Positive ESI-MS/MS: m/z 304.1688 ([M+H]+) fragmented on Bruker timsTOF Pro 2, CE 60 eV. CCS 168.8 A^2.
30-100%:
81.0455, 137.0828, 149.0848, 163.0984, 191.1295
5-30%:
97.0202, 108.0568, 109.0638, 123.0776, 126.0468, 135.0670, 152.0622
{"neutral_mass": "303.1608", "candidate_formulas": "C14H18FN7 (+2.5 ppm), C13H23ClFN5 (-3.6 ppm), C18H22FNO2 (-6.4 ppm), C9H24F2N5O2P (-6.7 ppm), C13H22FN3O4 (+6.9 ppm); 20 CHNOPSFCl formulas within 10 ppm", "formula": "C14H18FN7", "smiles": "CNc1cc(N2CCCC2CNc2cc(F)ncn2)ncn1", "name": "6-(2-{[(6-fluoropyrimidin-4-yl)amino]methyl}pyrrolidin-1-yl)-N-methylpyrimidin-4-amine"}
